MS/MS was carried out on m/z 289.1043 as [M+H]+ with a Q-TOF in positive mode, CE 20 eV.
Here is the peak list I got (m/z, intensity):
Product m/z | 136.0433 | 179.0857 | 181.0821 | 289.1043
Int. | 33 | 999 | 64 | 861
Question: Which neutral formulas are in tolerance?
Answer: C12H20N2O2S2 (+1.4 ppm), C11H16N2O7 (+4.4 ppm), C13H21O3PS (+7.4 ppm), C12H12F4N4 (-9.7 ppm), C9H22Cl2N4S (+9.7 ppm); 43 CHNOPSFCl formulas within 10 ppm
Question: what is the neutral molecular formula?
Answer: C12H20N2O2S2
Question: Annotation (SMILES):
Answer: CCS(=O)(=O)NCCCN1CCc2sccc2C1
